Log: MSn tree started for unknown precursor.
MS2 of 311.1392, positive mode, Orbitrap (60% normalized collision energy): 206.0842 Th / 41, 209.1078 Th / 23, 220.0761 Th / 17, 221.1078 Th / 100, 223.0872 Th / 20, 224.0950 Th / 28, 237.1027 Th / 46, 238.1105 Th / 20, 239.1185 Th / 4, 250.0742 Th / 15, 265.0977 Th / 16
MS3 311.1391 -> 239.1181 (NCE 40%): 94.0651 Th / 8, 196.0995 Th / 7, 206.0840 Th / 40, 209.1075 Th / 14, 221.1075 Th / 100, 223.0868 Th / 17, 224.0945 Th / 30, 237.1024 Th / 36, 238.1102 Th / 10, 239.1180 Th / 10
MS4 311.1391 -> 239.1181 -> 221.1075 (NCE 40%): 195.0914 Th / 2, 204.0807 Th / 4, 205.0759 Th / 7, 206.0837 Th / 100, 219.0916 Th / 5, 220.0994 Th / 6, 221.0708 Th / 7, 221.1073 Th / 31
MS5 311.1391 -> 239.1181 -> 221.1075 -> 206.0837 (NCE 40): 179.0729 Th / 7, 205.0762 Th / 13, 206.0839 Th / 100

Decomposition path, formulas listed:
C18H19N2O3+ -(C3H4O2)-> C15H15N2O+ -(H2O)-> C15H13N2+ -(CH3)-> C14H10N2+
How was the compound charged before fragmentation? [M+H]+. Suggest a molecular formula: C18H18N2O3. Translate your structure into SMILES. CCOC(=O)c1c(C)[nH]c(C=C2C(=O)Nc3ccccc32)c1C. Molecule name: VEGF Receptor 2 Kinase Inhibitor I.
